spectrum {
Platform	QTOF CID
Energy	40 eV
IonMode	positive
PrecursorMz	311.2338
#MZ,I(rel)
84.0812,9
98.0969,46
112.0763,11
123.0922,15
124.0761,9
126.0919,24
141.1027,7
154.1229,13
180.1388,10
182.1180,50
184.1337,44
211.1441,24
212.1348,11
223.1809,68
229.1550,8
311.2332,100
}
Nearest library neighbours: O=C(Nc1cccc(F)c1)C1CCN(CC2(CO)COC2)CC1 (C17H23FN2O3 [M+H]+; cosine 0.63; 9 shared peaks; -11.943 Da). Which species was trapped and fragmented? [M+H]+. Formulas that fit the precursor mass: C17H30N2O3 (+2.8 ppm), C17H30F4 (-5.9 ppm), C10H27FN8O2 (+7.8 ppm); 11 CHNOPSFCl formulas within 10 ppm. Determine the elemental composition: C17H30N2O3. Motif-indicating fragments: 84.0812 = tetrahydropyridinium (piperidine type). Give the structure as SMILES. C1(CO)(CN2CCCC(C(=O)NC3CCCCC3)C2)COC1.
